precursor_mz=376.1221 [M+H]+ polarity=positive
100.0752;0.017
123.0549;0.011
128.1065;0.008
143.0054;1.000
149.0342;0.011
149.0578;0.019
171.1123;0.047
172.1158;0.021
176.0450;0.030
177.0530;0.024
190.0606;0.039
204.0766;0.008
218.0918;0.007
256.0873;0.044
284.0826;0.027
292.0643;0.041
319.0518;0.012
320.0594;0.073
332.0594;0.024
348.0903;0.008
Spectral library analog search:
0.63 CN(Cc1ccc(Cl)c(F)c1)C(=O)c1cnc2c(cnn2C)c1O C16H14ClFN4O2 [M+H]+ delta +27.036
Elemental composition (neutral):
C19H19ClFN3O2
What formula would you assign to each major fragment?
320.0594 C15H12ClFN3O2+, 292.0643 C14H12ClFN3O+, 143.0054 C7H5ClF+
Deduced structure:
CCOc1cc2ncnc(NCc3c(F)cccc3Cl)c2cc1OCC
Which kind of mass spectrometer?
Orbitrap ID-X
Collision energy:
NCE 60%
